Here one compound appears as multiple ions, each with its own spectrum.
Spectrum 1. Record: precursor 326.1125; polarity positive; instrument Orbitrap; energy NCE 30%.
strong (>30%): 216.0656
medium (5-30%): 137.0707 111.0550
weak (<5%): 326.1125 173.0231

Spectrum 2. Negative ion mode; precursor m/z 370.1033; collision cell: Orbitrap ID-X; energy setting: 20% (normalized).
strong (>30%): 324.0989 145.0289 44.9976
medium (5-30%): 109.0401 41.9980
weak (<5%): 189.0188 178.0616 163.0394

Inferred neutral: 325.1052 from 326.1125 as [M+H]+, 325.1051 from 370.1033 as [M+HCOO]-
FORMULA	C17H15N3O4
FRAGMENTS	from the [M+HCOO]- precursor, 324.0989 C17H14N3O4-; 178.0616 C8H8N3O2-; 145.0289 C9H5O2-; 109.0401 C5H5N2O-; 41.9980 CNO-
SMILES	Cc1ccc(=O)n(CCNC(=O)c2cc(=O)c3ccccc3o2)n1
